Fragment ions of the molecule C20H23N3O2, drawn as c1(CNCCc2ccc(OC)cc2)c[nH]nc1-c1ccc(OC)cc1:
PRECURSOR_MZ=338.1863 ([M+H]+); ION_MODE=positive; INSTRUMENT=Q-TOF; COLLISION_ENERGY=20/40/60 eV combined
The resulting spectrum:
peakList = {187.0872: (100, "C11H11N2O+"), 160.0764: 12, 172.0632: (11, "C10H8N2O+"), 170.0612: (8, "C11H8NO+"), 145.0523: 7, 144.0688: (7, "C9H8N2+"), 117.0574: (7, "C8H7N+"), 133.0647: (5, "C9H9O+"), 143.0608: (5, "C9H7N2+"), 140.0498: (4, "C10H6N+"), 155.0601: (4, "C10H7N2+"), 156.0687: (3, "C10H8N2+"), 171.0585: 3, 77.0394: (3, "C6H5+")}
Ion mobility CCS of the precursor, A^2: 242.4
